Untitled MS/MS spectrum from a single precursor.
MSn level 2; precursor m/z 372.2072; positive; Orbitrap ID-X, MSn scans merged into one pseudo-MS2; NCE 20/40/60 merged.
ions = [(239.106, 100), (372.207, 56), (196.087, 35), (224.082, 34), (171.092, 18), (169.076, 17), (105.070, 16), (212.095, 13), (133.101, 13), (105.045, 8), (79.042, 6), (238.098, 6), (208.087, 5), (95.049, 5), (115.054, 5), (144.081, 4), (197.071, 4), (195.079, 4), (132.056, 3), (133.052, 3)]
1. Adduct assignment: [M+H]+
2. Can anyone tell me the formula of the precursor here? C24H26N3O+
3. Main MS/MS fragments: 239.106 C14H13N3O+, 224.082 C13H10N3O+, 196.087 C12H10N3+, 133.101 C10H13+, 105.070 C8H9+
4. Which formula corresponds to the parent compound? C24H25N3O
5. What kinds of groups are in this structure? methoxy, aniline nitrogen, benzene ring, imidazole
6. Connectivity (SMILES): COc1ccc(-n2cnc3cc(NCc4ccc(C(C)C)cc4)ccc32)cc1
